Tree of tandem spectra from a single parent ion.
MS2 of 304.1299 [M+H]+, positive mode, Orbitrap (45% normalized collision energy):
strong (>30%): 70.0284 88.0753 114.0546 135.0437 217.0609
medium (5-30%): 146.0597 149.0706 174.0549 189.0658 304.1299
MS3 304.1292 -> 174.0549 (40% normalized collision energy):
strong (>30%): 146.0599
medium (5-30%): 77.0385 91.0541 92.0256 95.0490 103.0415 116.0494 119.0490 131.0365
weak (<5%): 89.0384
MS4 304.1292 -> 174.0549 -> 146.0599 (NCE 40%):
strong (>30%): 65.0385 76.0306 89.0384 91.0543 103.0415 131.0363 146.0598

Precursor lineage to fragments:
C15H18N3O4+ -(C5H10N2O2)-> C10H8NO2+ -(CO)-> C9H8NO+
- Determine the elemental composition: C15H17N3O4
- SMILES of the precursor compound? COc1ccc(-c2nnc(CC(=O)N3CCOCC3)o2)cc1
- Putative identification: 2-[5-(4-METHOXYPHENYL)-1,3,4-OXADIAZOL-2-YL]-1-(MORPHOLIN-4-YL)ETHAN-1-ONE
